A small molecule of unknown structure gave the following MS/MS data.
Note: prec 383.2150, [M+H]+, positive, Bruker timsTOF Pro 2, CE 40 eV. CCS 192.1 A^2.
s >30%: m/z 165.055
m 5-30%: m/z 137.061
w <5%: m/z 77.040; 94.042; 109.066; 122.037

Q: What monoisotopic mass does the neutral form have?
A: 382.2068
Q: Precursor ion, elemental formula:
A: C20H29F2N2O3+
Q: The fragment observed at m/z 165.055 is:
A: C9H9O3+
Q: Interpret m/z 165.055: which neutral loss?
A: C11H20F2N2
Q: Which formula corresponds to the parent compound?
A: C20H28F2N2O3
Q: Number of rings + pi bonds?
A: 7
Q: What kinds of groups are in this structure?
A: amide; methoxy; secondary amine; benzene ring; piperidine
Q: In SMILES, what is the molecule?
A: COc1ccc(C(=O)N2CCC(NC(C)C3CC(F)(F)C3)CC2)cc1OC
